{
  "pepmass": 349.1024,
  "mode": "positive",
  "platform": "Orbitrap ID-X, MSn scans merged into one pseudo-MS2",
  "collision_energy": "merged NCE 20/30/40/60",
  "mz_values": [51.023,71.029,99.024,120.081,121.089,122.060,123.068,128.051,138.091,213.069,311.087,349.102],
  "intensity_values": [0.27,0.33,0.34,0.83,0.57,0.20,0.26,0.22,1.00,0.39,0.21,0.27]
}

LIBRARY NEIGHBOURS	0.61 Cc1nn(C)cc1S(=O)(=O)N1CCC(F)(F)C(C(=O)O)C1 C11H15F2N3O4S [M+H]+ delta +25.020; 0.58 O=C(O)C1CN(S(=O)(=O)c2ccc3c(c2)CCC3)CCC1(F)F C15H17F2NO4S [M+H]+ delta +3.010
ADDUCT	[M+H]+
FORMULA	C14H18F2N2O4S
FRAGMENTS	311.087 C14H16FN2O3S+, 213.069 C9H13N2O2S+, 128.051 C6H7FNO+, 121.089 C8H11N+, 120.081 C8H10N+, 99.024 C5H4FO+, 71.029 C4H4F+
SMILES	CN(C)c1cccc(S(=O)(=O)N2CCC(F)(F)C(C(=O)O)C2)c1
